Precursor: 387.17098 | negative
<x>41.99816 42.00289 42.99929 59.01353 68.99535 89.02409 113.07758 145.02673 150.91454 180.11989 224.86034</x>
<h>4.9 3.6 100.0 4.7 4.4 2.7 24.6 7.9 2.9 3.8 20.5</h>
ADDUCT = [M-H]-
FORMULA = C17H24BF3N2O4
FRAGMENTS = 180.11989 C9H15BNO2-, 113.07758 C5H10BO2-, 68.99535 CF3-, 41.99816 CNO-
DIAGNOSTIC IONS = 41.99816 = cyanate
RDBE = 6
SMILES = CC(C)CC(NC(=O)C(C)(C)NC(=O)c1ccccc1C(F)(F)F)B(O)O
INSTRUMENT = Orbitrap ID-X
COLLISION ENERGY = NCE 60
